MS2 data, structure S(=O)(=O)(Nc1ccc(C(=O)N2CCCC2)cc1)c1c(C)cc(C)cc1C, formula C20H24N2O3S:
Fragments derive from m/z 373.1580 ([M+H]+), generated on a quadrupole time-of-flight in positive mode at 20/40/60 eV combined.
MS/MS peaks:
big peaks: 119.037 / 190.111 / 373.159
mid-size peaks: 91.042 / 119.086 / 120.045 / 302.085
small peaks: 70.065
CCS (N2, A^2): 196.8
